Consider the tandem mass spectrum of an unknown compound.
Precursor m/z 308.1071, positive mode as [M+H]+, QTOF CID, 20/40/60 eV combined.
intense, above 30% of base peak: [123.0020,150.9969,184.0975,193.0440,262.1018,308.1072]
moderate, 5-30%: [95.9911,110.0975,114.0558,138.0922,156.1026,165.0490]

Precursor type [M+H]+; M(neutral) = 308.1071 - 1.0073 = 307.0998 Da.
Mass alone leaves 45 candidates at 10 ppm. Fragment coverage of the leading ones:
C14H17N3O3S +2.5 ppm, 100%
C13H19ClFNO4 +3.8 ppm, 98%
C8H18N7O2PS +5.8 ppm, 100%
Tied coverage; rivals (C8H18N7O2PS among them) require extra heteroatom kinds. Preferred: C14H17N3O3S, +2.5 ppm, RDBE 8.
Here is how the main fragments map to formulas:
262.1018 C13H16N3OS+, loss of formic acid (or H2O + CO) (CH2O2)
193.0440 C9H9N2OS+, loss of C5H9NO2
165.0490 C8H9N2S+, loss of C6H9NO3
150.9969 C6H3N2OS+, loss of C8H15NO2
123.0020 C5H3N2S+, loss of C9H15NO3
Assigned: 1-{3-[3-(thiophen-2-yl)-1,2,4-oxadiazol-5-yl]propyl}pyrrolidine-2-carboxylic acid / C14H17N3O3S / N1(CCCc2nc(-c3cccs3)no2)CCCC1C(=O)O
